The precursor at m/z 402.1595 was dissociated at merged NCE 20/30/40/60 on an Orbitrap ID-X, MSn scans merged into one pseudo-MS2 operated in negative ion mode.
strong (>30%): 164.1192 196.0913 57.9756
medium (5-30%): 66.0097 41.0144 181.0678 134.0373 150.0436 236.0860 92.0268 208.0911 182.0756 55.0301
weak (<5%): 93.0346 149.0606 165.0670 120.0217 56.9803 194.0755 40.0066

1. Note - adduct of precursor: [M-H]-
2. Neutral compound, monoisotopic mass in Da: 403.1678
3. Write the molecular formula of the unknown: C19H25N5O3S
4. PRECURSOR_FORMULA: C19H24N5O3S-
5. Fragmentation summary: 196.0913 C9H14N3S-; 181.0678 C8H11N3S-; 164.1192 C9H14N3-; 57.9756 CNS-; 41.0144 CHN2-
6. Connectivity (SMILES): COc1ccc(C(=O)NNC(=O)CSc2nnc(C3CCCCC3)n2C)cc1
